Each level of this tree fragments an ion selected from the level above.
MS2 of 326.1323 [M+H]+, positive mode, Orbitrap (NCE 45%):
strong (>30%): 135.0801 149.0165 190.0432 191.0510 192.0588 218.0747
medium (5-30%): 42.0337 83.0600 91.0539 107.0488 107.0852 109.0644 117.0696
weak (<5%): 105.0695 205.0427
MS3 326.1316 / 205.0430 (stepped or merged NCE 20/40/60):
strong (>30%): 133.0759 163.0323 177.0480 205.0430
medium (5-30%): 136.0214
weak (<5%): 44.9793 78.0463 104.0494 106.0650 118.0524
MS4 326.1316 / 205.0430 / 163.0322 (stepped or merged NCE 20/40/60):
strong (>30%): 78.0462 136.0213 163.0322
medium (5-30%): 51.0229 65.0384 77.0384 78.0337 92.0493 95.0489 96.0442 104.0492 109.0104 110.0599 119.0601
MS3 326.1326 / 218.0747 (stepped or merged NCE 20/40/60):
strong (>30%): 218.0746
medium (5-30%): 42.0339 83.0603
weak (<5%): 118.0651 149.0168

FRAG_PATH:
C18H20N3OS+, minus C8H11N gives C10H9N2OS+, minus C2H2O gives C8H7N2S+
C18H20N3OS+, minus C7H8O gives C11H12N3S+
Formula: C18H19N3OS
Smiles: Cc1ccccc1OCCSc1nnc(C)n1-c1ccccc1
